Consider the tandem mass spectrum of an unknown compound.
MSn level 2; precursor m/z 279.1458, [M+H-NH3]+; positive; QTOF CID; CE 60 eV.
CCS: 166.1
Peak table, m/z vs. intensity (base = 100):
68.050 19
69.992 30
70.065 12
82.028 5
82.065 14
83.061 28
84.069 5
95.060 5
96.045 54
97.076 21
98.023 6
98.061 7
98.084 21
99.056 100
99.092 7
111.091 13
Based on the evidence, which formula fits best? C13H21N5O3
Structure, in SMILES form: Cc1cc(CN2CCN(CCC(=O)NC(N)=O)CC2)on1
